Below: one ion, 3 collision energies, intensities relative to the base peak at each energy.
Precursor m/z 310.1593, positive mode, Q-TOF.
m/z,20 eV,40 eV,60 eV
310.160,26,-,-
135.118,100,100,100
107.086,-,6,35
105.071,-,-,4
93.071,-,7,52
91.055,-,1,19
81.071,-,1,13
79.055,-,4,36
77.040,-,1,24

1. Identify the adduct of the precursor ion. [M+H]+
2. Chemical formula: C15H23N3O2S
3. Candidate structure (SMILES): Cc1nc(S(=O)(=O)NC23CC4CC(CC(C4)C2)C3)cn1C
